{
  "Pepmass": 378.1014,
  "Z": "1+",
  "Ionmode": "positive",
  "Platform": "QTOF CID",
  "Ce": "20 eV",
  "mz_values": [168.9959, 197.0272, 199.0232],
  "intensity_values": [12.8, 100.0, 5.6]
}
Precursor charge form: [M+H]+
Possible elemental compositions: C11H19N7O4S2 (+0.3 ppm), C10H21ClFN5O5S (+1.4 ppm), C20H21Cl2NO2 (-2.1 ppm), C18H19NO6S (+2.2 ppm), C22H19NOS2 (+8.8 ppm); 126 CHNOPSFCl formulas within 10 ppm
Composition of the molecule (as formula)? C18H19NO6S
Write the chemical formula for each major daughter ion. 197.0272 C9H9O3S+, 168.9959 C7H5O3S+
Which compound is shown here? methyl 2-{3-[2-(ethanesulfonyl)benzamido]phenoxy}acetate
What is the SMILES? CCS(=O)(=O)c1ccccc1C(=O)Nc1cccc(OCC(=O)OC)c1
